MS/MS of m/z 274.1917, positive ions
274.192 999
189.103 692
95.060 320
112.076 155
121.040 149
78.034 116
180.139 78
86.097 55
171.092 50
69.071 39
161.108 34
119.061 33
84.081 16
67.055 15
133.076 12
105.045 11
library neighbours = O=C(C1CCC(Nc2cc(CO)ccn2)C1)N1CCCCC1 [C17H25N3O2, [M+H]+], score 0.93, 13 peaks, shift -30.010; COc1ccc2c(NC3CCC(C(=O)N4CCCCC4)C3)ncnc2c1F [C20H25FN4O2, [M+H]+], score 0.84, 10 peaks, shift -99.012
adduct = [M+H]+
formula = C16H23N3O
neutral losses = C5H11N (piperidine) to 189.103
rdbe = 7
groups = amide; pyridine; piperidine
smiles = N(c1ccccn1)C1CCC(C(=O)N2CCCCC2)C1
instrument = Bruker timsTOF Pro 2
collision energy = stepped 20/40/60 eV
ccs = 165.7
